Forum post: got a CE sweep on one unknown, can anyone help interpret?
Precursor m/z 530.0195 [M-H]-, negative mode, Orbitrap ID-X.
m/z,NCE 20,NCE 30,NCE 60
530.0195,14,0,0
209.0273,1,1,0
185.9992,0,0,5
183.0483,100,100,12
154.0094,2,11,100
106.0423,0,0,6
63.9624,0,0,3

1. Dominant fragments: 183.0483 C9H11O2S-
2. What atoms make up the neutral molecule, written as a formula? C23H18Cl2F3NO4S
3. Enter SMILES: C(F)(F)(F)Oc1ccccc1-c1c(Cl)cc(NC(=O)Cc2ccc(S(=O)(=O)CC)cc2)cc1Cl
